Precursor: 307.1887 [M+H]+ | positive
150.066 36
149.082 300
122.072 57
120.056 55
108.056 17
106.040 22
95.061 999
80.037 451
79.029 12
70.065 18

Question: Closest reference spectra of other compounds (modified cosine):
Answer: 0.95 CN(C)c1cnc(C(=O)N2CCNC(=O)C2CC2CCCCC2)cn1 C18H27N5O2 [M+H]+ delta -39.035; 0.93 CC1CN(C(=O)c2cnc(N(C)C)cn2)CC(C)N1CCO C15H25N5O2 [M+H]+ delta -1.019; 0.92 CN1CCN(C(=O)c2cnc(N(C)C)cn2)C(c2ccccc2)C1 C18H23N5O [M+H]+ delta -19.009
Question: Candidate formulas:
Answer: C14H22N6O2 (+3.3 ppm), C16H28F2OS (-4.8 ppm), C11H23F5N4 (-9.4 ppm), C22H23F (+9.9 ppm); 20 CHNOPSFCl formulas within 10 ppm
Question: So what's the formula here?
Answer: C14H22N6O2
Question: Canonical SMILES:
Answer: C(=O)(NC1CCN(C(=O)NCC)C1)c1cnc(N(C)C)cn1
Question: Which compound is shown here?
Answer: 5-(dimethylamino)-N-[1-(ethylcarbamoyl)pyrrolidin-3-yl]pyrazine-2-carboxamide
Question: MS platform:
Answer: Bruker timsTOF Pro 2
Question: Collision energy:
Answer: 60 eV
Question: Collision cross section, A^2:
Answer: 175.9
